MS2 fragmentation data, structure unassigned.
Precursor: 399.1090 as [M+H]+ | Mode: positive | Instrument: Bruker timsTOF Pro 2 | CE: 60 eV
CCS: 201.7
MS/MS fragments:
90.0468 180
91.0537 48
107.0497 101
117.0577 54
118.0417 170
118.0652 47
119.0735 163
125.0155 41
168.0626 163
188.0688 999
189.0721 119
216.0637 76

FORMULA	C19H18ClF3N2O2
GROUPS	amide; benzene ring; trifluoromethyl; aryl chloride
SMILES	CN(Cc1ccc(C(=O)NCC(F)(F)F)cc1)C(=O)Cc1ccc(Cl)cc1
